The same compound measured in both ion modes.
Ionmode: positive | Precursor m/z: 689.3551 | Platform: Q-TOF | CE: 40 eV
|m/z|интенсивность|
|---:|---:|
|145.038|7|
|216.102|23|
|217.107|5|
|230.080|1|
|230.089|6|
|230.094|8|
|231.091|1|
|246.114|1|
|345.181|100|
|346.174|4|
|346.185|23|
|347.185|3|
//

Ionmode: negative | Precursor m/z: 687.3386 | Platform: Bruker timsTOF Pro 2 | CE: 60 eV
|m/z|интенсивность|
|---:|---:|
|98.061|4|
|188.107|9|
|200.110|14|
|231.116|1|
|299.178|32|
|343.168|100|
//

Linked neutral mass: 344.1739 from 689.3551 as [2M+H]+, 344.1729 from 687.3386 as [2M-H]-
Formula	C19H24N2O4
Fragments	from the [2M+H]+ precursor, 345.181 C19H25N2O4+; 216.102 C13H14NO2+; 145.038 C8H5N2O+
Smiles	O=C(O)C1CCN(C(=O)c2ccc(CN3CCCCC3=O)cc2)CC1
Name	1-{4-[(2-oxopiperidin-1-yl)methyl]benzoyl}piperidine-4-carboxylic acid
